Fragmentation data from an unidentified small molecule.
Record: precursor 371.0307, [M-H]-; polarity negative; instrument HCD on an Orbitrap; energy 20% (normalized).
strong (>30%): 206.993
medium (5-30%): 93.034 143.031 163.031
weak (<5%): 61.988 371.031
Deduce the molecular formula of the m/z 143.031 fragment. C7H5F2O-. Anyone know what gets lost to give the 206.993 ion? C8H5FN2O. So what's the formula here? C15H11F3N2O4S. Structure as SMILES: O=C1CN(S(=O)(=O)c2ccccc2OC(F)F)c2cccc(F)c2N1.
